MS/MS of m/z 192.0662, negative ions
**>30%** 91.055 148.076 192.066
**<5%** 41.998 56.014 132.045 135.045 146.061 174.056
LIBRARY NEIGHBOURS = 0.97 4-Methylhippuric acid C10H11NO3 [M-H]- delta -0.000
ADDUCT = [M-H]-
FORMULA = C10H11NO3
FRAGMENTS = 148.076 C9H10NO-; 91.055 C7H7-
SMILES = Cc1ccccc1C(=O)NCC(=O)O
NAME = 2-Methylhippuric acid
INSTRUMENT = Orbitrap ID-X
COLLISION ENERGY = NCE 20/30/60 merged
